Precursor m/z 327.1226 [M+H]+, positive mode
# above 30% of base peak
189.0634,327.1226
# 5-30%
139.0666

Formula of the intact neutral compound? C15H14F4N4
For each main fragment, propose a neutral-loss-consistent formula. 189.0634 C8H8F3N2+; 139.0666 C7H8FN2+
Candidate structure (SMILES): Fc1ccc(N2CCN(c3ccc(C(F)(F)F)cn3)CC2)nc1
Instrument: Orbitrap ID-X
CE: 20% (normalized)
